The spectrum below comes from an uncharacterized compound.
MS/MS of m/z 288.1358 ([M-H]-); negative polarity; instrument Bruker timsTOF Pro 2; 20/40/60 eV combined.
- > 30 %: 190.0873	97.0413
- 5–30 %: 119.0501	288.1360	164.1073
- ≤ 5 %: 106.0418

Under [M-H]-, neutral M equals 288.1358 + 1.0073 = 289.1431 Da.
Candidate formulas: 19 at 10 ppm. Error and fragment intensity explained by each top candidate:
C8H19N9OS -0.9 ppm, 100%
C15H19N3O3 +1.5 ppm, 100%
C10H20ClN7O +4.5 ppm, 100%
Tied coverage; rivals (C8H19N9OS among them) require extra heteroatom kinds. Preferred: C15H19N3O3, +1.5 ppm, RDBE 8.
Peak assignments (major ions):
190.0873 C11H12NO2-, loss of C4H6N2O
164.1073 C10H14NO-, loss of C5H4N2O2
119.0501 C8H7O-, loss of C7H11N3O2
97.0413 C4H5N2O-, loss of C11H13NO2
Assign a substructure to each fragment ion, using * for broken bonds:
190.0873 *C(=O)NC(C)CCc1ccc(O)cc1
164.1073 *NC(C)CCc1ccc(O)cc1
119.0501 *CCc1ccc(O)cc1
97.0413 *Nc1cc(C)no1
The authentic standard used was 1-[4-(4-hydroxyphenyl)butan-2-yl]-3-(3-methyl-1,2-oxazol-5-yl)urea, C15H19N3O3, SMILES c1cc(CCC(C)NC(=O)Nc2cc(C)no2)ccc1O.
